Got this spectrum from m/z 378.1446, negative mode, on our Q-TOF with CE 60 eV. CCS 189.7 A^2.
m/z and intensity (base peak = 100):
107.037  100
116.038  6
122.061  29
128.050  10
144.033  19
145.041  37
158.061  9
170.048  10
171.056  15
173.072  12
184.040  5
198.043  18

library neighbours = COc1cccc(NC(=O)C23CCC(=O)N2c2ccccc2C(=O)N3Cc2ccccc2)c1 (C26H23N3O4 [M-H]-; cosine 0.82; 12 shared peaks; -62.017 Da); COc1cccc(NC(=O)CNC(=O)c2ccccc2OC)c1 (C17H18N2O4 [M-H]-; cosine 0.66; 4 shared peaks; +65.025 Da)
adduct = [M-H]-
formula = C21H21N3O4
rdbe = 13
class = Carboxylic acids and derivatives
groups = amide; lactam; methoxy; benzene ring
smiles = CCN1C(=O)c2ccccc2N2C(=O)CCC12C(=O)Nc1cccc(OC)c1
